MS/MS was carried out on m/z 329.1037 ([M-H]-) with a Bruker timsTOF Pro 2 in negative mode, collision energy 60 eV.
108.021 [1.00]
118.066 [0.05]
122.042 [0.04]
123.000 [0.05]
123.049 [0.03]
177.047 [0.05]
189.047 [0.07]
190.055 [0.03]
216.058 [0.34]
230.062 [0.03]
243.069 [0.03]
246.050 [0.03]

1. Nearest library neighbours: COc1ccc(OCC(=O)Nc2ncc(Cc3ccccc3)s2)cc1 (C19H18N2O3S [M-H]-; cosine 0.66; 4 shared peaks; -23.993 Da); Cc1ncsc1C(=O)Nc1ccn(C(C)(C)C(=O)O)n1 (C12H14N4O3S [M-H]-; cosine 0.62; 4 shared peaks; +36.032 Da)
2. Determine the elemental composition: C14H14F4N4O
3. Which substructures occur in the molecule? amide; aniline nitrogen; benzene ring; pyrazole; trifluoromethyl; aryl fluoride
4. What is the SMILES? CN(C)c1ccc(C(=O)Nc2cnn(CC(F)(F)F)c2)cc1F
